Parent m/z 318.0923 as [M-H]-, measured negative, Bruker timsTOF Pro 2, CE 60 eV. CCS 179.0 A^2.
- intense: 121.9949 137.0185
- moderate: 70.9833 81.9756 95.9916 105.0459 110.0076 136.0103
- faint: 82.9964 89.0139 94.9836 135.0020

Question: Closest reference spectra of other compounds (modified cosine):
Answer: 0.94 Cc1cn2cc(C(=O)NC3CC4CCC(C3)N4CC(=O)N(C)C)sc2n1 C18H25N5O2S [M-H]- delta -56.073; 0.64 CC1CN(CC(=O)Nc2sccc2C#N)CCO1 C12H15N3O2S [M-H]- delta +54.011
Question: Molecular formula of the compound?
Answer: C15H17N3O3S
Question: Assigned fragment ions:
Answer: 137.0185 C6H5N2S-, 136.0103 C6H4N2S-, 135.0020 C6H3N2S-, 121.9949 C5H2N2S-
Question: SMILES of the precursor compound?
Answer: Cc1cn2cc(C(=O)N3CC(C(=O)O)C(C4CC4)C3)sc2n1
